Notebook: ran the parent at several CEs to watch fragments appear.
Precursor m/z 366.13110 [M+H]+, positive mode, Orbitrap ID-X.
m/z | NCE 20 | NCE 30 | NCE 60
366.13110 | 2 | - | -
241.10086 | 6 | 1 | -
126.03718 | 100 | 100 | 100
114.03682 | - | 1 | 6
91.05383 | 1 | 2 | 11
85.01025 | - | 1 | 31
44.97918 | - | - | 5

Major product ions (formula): 126.03718 C6H8NS+; 91.05383 C7H7+
Elemental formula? C17H23N3O2S2
Structure, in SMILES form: Cc1nc(C)c(CN(C)C2CN(S(=O)(=O)Cc3ccccc3)C2)s1
